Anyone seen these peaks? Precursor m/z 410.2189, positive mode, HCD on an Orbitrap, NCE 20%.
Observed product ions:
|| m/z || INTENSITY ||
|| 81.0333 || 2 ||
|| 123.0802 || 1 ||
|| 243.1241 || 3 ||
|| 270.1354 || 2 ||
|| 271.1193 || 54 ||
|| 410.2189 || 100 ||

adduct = [M+H]+
candidate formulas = C22H27N5O3 (+0.6 ppm), C16H32ClF4N3O2 (-0.7 ppm), C14H28F5N5O3 (+1.0 ppm), C19H34ClF2N3S (-3.4 ppm); 33 CHNOPSFCl formulas within 5 ppm
formula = C22H27N5O3
fragments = 271.1193 C14H15N4O2+, 243.1241 C13H15N4O+
smiles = Cc1noc(-c2ccc(N3CCCC(C(=O)NC(C)CCc4ccco4)C3)nc2)n1
